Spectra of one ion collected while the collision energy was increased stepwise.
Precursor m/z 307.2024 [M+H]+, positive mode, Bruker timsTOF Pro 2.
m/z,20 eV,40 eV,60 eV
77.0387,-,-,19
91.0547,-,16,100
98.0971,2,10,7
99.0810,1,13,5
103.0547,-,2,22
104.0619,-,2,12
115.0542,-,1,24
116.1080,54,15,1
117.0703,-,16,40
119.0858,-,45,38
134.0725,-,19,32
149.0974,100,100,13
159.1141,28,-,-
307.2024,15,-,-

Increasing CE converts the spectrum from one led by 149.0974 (C10H13O+) to one led by 91.0547 (C7H7+).
fragments: 159.1141 C7H15N2O2+, 149.0974 C10H13O+, 134.0725 C9H10O+, 119.0858 C9H11+, 117.0703 C9H9+, 116.1080 C6H14NO+, 115.0542 C9H7+, 104.0619 C8H8+
formula: C17H26N2O3
smiles: COc1ccc(C)cc1C(C)NC(=O)N1CCCC1(C)CO
